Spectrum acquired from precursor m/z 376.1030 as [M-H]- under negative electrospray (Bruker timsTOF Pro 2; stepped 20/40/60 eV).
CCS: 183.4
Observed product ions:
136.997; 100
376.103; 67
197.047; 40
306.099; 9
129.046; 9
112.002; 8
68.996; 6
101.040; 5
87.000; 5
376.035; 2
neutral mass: 377.1100
formula: C17H14F3N5O2
precursor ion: C17H13F3N5O2-
smiles: O=C(NC1(c2noc(C(F)(F)F)n2)CCCC1)c1cnnc2ccccc12
name: N-{1-[5-(trifluoromethyl)-1,2,4-oxadiazol-3-yl]cyclopentyl}cinnoline-4-carboxamide
